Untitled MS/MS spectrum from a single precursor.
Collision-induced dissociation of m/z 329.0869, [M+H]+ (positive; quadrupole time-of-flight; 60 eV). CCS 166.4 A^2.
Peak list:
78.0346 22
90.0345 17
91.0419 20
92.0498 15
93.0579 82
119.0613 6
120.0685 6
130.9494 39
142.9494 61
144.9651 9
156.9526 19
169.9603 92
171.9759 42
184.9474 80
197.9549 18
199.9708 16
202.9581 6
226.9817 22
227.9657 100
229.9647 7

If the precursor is [M+H]+, then M = 329.0869 - 1.0073 = 328.0796 Da.
The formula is C14H21BrN2O2 (+3.0 ppm, RDBE 5).
Reading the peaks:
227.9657 C8H7BrNO2+, loss of C6H15N
226.9817 C8H8BrN2O+, loss of C6H14O
197.9549 C7H5BrNO+, loss of C7H17NO
184.9474 C6H4BrNO+, loss of C8H18NO
171.9759 C6H7BrN+, loss of C8H15NO2
169.9603 C6H5BrN+, loss of C8H17NO2
156.9526 C5H4BrN+, loss of C9H18NO2
93.0579 C6H7N+, loss of C8H15BrNO2
91.0419 C6H5N+, loss of C8H17BrNO2
Which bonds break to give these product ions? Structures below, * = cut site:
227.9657 *C(=O)c1cc(Br)c(C)n(C)c1=O
197.9549 *c1cc(Br)c(C)n(C)c1=O
Our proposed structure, Cc1c(Br)cc(C(=O)N(C(C)C)C(C)C)c(=O)n1C, matches the formula C14H21BrN2O2.
